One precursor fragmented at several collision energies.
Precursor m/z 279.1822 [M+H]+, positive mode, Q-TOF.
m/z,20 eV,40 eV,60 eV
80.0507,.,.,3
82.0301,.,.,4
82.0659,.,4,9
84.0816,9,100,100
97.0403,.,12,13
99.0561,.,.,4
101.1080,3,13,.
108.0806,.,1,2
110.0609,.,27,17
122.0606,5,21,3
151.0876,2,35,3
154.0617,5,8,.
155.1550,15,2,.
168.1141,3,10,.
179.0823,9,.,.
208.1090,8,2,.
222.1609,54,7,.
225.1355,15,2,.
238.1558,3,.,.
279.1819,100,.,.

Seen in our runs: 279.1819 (C14H23N4O2+) tops the low-energy scan, 84.0816 (C5H10N+) tops the high-energy scan.
Formula: C14H22N4O2
Smiles: Cc1nonc1CC(=O)N1CCC(NC2CCC2)CC1
